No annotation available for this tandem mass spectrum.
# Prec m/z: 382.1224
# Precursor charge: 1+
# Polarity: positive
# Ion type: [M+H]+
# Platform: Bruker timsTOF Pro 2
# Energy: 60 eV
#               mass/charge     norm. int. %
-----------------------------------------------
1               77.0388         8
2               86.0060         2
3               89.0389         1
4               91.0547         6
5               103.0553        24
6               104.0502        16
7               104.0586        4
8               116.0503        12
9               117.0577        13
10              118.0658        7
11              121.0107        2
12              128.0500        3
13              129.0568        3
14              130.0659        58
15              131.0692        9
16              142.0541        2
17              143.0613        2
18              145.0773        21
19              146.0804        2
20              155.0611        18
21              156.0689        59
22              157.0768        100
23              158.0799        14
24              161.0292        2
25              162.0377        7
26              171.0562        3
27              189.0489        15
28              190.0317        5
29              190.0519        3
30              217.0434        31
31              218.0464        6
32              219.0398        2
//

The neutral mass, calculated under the [M+H]+ assumption, is 382.1224 - 1.0073 = 381.1151 Da.
Accurate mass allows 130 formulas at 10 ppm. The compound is C20H19N3O3S (+1.1 ppm, 13 rings plus double bonds).
Interpretation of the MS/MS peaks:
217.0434 C11H9N2OS+, loss of C9H11NO2
189.0489 C10H9N2S+, loss of C10H11NO3
155.0611 C10H7N2+, loss of C10H13NO3S
145.0773 C9H9N2+, loss of C11H11NO3S
130.0659 C9H8N+, loss of C11H12N2O3S
117.0577 C8H7N+, loss of C12H13N2O3S
116.0503 C8H6N+, loss of C12H14N2O3S
104.0502 C7H6N+, loss of C13H14N2O3S
103.0553 C8H7+, loss of C12H13N3O3S
The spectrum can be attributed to N-(4-ethoxyphenyl)-2-[(3-oxo-4-phenyl-3,4-dihydropyrazin-2-yl)sulfanyl]acetamide, C20H19N3O3S, CCOc1ccc(NC(=O)CSc2nccn(-c3ccccc3)c2=O)cc1.
